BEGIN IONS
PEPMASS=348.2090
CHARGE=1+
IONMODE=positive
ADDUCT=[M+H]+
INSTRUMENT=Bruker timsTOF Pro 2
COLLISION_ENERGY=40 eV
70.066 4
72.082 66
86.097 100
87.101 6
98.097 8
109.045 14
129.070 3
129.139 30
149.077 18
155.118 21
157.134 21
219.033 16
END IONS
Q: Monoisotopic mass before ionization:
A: 347.2009
Q: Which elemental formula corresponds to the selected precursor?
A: C19H27FN3O2+
Q: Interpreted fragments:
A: 157.134 C8H17N2O+; 155.118 C8H15N2O+; 149.077 C10H10F+; 129.139 C7H17N2+; 109.045 C7H6F+; 98.097 C6H12N+; 86.097 C5H12N+; 72.082 C4H10N+
Q: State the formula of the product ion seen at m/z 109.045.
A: C7H6F+
Q: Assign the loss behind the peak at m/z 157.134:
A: C11H10FNO
Q: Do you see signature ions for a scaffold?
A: 109.045 = fluorobenzyl
Q: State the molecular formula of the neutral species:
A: C19H26FN3O2
Q: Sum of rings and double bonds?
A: 8
Q: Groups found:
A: lactam, urea, benzene ring, aryl fluoride
Q: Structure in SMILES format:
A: CCCN1CCCN(C(=O)NC2CC(c3ccccc3F)C2)CC1=O
